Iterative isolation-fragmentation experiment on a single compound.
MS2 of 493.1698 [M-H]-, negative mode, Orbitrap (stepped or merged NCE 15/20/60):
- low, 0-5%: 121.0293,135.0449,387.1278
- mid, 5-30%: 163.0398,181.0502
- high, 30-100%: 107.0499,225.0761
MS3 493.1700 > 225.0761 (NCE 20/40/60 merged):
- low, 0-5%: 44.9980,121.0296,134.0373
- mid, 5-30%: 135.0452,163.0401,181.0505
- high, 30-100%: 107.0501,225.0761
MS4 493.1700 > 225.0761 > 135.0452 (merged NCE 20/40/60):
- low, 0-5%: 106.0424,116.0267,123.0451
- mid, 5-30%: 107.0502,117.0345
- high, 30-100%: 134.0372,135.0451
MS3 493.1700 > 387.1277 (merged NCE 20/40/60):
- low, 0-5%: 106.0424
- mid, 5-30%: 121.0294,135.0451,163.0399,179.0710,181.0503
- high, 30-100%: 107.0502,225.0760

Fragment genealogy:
C24H29O11- -(C13H16O6)-> C11H13O5- -(C3H6O3)-> C8H7O2-
C24H29O11- -(C7H6O)-> C17H23O10-
1. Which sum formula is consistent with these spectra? C24H30O11
2. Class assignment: Organic oxygen compounds > Organooxygen compounds > Carbohydrates and carbohydrate conjugates
3. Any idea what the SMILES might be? CC(O)C(O)(Cc1ccc(O)cc1)C(=O)OCc1ccc(OC2OC(CO)C(O)C(O)C2O)cc1
